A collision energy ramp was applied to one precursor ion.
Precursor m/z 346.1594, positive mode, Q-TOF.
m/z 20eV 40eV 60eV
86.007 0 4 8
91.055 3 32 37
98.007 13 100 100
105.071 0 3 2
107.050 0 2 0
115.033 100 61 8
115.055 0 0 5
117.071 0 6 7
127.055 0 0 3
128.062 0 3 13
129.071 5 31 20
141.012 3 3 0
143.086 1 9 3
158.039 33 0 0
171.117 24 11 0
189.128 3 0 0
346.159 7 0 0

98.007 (C4H4NS+) becomes the base peak at high energy, while 115.033 (C4H7N2S+) holds that role at low energy.
{"adduct": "[M+H]+", "formula": "C18H23N3O2S", "smiles": "O=C(NCc1nccs1)NC(c1ccccc1)C1(CO)CCCC1"}
